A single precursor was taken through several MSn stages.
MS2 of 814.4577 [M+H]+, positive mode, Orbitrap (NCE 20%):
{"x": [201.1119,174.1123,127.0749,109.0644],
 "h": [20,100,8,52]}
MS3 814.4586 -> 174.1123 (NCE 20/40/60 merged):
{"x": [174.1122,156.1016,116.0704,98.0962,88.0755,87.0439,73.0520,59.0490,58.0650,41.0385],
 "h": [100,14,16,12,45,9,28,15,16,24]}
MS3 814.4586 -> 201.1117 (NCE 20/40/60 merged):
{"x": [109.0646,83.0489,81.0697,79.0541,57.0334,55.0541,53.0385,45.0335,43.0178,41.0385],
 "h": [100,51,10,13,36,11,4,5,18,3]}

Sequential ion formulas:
C41H68NO15+ -(C33H52O12)-> C8H16NO3+
C41H68NO15+ -(C31H51NO11)-> C10H17O4+
1. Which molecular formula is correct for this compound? C41H67NO15
2. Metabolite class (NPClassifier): Polyketides > Macrolides > Erythromycins
3. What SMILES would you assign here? CCC(=O)OC1CC(=O)OC(C)CC=CC=CC(O)C(C)CC(CC=O)C(OC2OC(C)C(OC3CC(C)(O)C(OC(=O)CC)C(C)O3)C(N(C)C)C2O)C1OC
4. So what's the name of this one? Midecamycin
